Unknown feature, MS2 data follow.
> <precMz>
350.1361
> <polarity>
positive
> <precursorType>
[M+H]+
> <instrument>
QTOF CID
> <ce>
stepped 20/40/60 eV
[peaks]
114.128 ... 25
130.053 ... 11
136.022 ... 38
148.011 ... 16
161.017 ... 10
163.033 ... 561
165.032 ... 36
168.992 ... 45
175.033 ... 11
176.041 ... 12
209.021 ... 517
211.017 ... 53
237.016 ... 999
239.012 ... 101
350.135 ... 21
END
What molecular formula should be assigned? C17H23N3OS2
Identified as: N-cyclohexyl-2-({5,6-dimethylthieno[2,3-d]pyrimidin-4-yl}sulfanyl)-N-methylacetamide
Output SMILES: Cc1sc2ncnc(SCC(=O)N(C)C3CCCCC3)c2c1C
